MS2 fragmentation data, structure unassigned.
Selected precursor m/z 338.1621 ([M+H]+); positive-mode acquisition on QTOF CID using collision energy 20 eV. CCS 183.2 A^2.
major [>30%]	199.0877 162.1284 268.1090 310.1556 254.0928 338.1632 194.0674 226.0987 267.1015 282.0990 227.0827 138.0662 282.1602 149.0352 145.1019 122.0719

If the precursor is [M+H]+, then M = 338.1621 - 1.0073 = 337.1548 Da.
36 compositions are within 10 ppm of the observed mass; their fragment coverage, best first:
C10H21ClFN9O +2.0 ppm, 100%
C18H19N5O2 +2.8 ppm, 100%
C13H22F3N5S +0.1 ppm, 96%
C13H20ClN9 +5.4 ppm, 96%
Fragment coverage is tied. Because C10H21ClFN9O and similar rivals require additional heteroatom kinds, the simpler C18H19N5O2 is chosen (+2.8 ppm; RDBE 12).
Given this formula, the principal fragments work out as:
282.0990 C14H12N5O2+, loss of C4H8
194.0674 C7H8N5O2+, loss of C11H12
162.1284 C11H16N+, loss of C7H4N4O2
145.1019 C11H13+, loss of C7H7N5O2
Possible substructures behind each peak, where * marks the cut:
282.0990 *C(*)(NC(=O)c1nnn2cc(C)[nH]c(=O)c12)c1ccccc1
194.0674 *NC(=O)c1nnn2cc(C)[nH]c(=O)c12
162.1284 *NC1(c2ccccc2)CC1(C)C
145.1019 *C1(c2ccccc2)CC1(C)C
Identified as N-(2,2-dimethyl-1-phenylcyclopropyl)-6-methyl-4-oxo-4H,5H-[1,2,3]triazolo[1,5-a]pyrazine-3-carboxamide (C18H19N5O2); SMILES: Cc1cn2nnc(C(=O)NC3(c4ccccc4)CC3(C)C)c2c(=O)[nH]1
